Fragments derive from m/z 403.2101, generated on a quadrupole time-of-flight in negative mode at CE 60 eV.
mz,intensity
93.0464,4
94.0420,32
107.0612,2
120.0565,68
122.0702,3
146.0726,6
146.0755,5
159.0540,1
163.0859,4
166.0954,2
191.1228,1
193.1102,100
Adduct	[M+HCOO]-
Formula	C18H26N6O2
Smiles	Cc1nn(C)c(C)c1CCC(=O)NC1CCOCC1Nc1ccncn1
